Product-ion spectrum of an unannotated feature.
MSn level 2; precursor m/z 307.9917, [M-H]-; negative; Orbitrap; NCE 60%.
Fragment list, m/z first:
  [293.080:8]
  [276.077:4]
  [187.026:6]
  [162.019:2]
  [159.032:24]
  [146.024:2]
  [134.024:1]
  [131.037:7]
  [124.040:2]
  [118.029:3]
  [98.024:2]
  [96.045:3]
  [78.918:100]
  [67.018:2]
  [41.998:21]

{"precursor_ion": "C13H11BrNO3-", "diagnostic_ions": "78.918 = bromide, 41.998 = cyanate", "formula": "C13H12BrNO3", "rdbe": "8", "groups": "amide; alcohol; benzene ring; furan; aryl bromide", "smiles": "O=C(NCC(O)c1ccoc1)c1ccccc1Br"}
